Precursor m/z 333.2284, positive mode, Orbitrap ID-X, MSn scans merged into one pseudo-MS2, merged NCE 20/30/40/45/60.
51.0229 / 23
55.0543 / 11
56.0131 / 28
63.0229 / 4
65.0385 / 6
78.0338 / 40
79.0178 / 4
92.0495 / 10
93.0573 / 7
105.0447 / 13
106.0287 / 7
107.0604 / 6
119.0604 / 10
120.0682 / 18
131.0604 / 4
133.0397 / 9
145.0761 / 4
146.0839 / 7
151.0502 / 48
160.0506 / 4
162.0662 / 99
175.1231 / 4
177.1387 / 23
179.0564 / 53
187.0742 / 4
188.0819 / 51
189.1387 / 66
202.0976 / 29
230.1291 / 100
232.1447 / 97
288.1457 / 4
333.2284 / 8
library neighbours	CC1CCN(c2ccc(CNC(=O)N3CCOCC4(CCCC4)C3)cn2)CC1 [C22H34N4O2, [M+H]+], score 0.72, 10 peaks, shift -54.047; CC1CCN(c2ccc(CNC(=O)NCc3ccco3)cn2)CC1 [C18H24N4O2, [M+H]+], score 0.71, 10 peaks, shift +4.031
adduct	[M+H]+
formula	C18H28N4O2
fragments	232.1447 C13H18N3O+, 230.1291 C13H16N3O+, 202.0976 C11H12N3O+, 189.1387 C12H17N2+, 188.0819 C10H10N3O+, 162.0662 C8H8N3O+, 78.0338 C5H4N+, 56.0131 C2H2NO+
rdbe	7
smiles	OC1CCN(C(=O)NCc2ccc(N3CCC(C)CC3)nc2)CC1
